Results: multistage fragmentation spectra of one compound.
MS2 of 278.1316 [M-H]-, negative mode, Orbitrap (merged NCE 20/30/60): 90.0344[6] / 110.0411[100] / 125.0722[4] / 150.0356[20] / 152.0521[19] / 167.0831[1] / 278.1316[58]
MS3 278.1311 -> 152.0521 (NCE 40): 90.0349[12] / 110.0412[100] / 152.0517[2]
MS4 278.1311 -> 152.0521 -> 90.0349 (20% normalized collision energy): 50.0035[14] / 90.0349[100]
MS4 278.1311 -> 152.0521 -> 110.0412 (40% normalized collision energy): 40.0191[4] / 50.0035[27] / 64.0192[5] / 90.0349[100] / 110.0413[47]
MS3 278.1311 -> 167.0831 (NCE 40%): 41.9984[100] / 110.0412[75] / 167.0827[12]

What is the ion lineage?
C14H17FN3O2- -(C6H10N2O)-> C8H7FNO- -(C2H3FO)-> C6H4N-
C14H17FN3O2- -(C6H10N2O)-> C8H7FNO- -(C2H2O)-> C6H5FN-
C14H17FN3O2- -(C6H6FN)-> C8H11N2O2-
1. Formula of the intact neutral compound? C14H18FN3O2
2. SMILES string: CCC1C(=O)NCCN1CC(=O)Nc1cccc(F)c1
